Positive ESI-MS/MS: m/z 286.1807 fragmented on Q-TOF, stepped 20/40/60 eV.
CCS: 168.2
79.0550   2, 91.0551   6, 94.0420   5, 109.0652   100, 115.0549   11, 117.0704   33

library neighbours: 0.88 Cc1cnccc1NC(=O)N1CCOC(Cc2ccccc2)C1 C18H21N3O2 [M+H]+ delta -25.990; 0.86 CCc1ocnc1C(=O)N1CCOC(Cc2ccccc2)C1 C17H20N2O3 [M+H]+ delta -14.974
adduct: [M+H]+
neutral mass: 285.1729
formula: C18H23NO2
diagnostic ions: 91.0551 = benzyl/tropylium
smiles: c1ccc2c(c1)CCC2N(CCO)Cc1ccc(CC)o1
